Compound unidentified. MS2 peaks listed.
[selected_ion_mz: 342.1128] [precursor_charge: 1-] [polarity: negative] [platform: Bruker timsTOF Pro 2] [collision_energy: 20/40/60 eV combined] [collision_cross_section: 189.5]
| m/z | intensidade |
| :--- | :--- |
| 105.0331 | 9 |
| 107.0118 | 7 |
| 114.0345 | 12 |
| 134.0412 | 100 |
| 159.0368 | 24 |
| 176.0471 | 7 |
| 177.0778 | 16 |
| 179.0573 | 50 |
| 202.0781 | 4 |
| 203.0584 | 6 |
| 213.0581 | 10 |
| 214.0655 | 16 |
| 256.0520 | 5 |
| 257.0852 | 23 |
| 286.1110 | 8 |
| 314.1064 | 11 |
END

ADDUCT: [M-H]-
FORMULA: C15H14FN7O2
SMILES: CNC(=O)Cn1cc(NC(=O)c2cn(-c3ccc(F)cc3)nn2)cn1
